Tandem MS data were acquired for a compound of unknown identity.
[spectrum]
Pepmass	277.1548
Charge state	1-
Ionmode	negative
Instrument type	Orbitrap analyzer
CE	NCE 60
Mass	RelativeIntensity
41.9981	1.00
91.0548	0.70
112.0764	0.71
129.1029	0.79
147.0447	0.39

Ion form [M-H]-; neutral M computed as 277.1548 + 1.0073 = 278.1621.
6 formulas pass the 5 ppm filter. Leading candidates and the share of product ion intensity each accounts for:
C9H23N6O2P +0.2 ppm, 89%
C8H19FN8O2 +2.1 ppm, 100%
C15H22N2O3 -3.5 ppm, 100%
Candidate C15H22N2O3 preferred (-3.5 ppm, RDBE 6); candidates such as C8H19FN8O2 achieve the same coverage only with more heteroatom kinds.
Proposed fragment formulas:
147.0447 C9H7O2-, loss of C6H14N2O
129.1029 C6H13N2O-, loss of C9H8O2
112.0764 C6H10NO-, loss of C9H11NO2
91.0548 C7H7-, loss of C8H14N2O3
41.9981 CNO-, loss of C14H21NO2; cyanate
Fragmentation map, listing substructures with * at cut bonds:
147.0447 *C(Cc1ccccc1)C(=O)O
129.1029 *NC(=O)C(N)CC(C)C
112.0764 *C(=O)C(N)CC(C)C
91.0548 *Cc1ccccc1
The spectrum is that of H-leu-phe-oh, C15H22N2O3, SMILES CC(C)CC(N)C(=O)NC(Cc1ccccc1)C(=O)O.
